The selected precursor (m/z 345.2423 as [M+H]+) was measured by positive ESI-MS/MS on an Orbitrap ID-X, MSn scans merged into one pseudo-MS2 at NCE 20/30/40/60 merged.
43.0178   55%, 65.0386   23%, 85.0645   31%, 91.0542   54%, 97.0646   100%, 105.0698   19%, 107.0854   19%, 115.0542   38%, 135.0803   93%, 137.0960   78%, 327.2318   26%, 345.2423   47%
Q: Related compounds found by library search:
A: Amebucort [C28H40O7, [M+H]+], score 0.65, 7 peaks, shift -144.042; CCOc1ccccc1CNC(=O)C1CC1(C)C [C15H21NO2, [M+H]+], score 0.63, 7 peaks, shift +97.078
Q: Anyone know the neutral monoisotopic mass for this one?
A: 344.2351
Q: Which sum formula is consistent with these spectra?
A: C22H32O3
Q: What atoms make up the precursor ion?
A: C22H33O3+
Q: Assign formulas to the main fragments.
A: 327.2318 C22H31O2+; 137.0960 C9H13O+; 135.0803 C9H11O+; 115.0542 C9H7+; 97.0646 C6H9O+; 91.0542 C7H7+; 85.0645 C5H9O+; 43.0178 C2H3O+
Q: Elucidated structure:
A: CC(=O)C1CCC2C3CC(C)C4=CC(=O)CCC4(C)C3C(O)CC12C
Q: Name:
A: medrysone
